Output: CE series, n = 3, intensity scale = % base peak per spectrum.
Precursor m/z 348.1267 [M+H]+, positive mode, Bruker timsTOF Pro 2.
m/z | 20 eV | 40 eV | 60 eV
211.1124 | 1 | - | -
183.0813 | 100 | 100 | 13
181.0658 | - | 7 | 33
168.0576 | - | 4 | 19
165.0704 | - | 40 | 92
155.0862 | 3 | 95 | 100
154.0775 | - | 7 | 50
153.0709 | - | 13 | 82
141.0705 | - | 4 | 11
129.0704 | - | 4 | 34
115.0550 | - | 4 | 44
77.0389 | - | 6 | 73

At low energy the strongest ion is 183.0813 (C13H11O+), but at high energy 155.0862 (C12H11+) outgrows it.
fragments: 183.0813 C13H11O+, 181.0658 C13H9O+, 168.0576 C12H8O+, 165.0704 C13H9+, 155.0862 C12H11+, 154.0775 C12H10+, 153.0709 C12H9+, 141.0705 C11H9+
formula: C18H21NO4S
name: N,N-dimethyl-2-[(2-phenoxyphenyl)methanesulfonyl]propanamide
smiles: CC(C(=O)N(C)C)S(=O)(=O)Cc1ccccc1Oc1ccccc1
